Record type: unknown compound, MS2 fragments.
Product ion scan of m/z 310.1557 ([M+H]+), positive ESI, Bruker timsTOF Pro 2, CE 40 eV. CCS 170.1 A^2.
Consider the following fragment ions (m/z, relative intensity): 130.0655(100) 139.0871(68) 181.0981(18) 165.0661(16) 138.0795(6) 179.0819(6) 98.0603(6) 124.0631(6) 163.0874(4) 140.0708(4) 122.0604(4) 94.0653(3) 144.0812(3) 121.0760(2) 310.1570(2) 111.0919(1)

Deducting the [M+H]+ adduct from the precursor gives 310.1557 - 1.0073 = 309.1484 Da.
My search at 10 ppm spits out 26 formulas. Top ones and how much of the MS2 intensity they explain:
C15H20FN3O3 -1.4 ppm, 100%
C18H19N3O2 +2.3 ppm, 100%
C8H17F2N9O2 +3.5 ppm, 93%
C8H20FN9OS -3.7 ppm, 98%
C15H23N3O2S -8.7 ppm, 100%
Candidate C18H19N3O2 preferred (+2.3 ppm, RDBE 11); candidates such as C15H20FN3O3 achieve the same coverage only with more heteroatom kinds.
Assigned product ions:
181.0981 C9H13N2O2+, loss of C9H7N
165.0661 C8H9N2O2+, loss of C10H11N
139.0871 C7H11N2O+, loss of C11H9NO
138.0795 C7H10N2O+, loss of C11H10NO
130.0655 C9H8N+, loss of C9H12N2O2; indolylmethyl (quinolinium)
Fragments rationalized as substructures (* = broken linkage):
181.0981 *CC(=O)Nc1cn(C)c(=O)cc1C
165.0661 *C(=O)Nc1cn(C)c(=O)cc1C
139.0871 *Nc1cn(C)c(=O)cc1C
138.0795 *Nc1cn(C)c(=O)cc1C
Spectrum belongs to N-(1,4-dimethyl-6-oxo-1,6-dihydropyridin-3-yl)-3-(1H-indol-3-yl)propanamide (C18H19N3O2); structure given as c1(CCC(=O)Nc2cn(C)c(=O)cc2C)c[nH]c2ccccc12.
Alternative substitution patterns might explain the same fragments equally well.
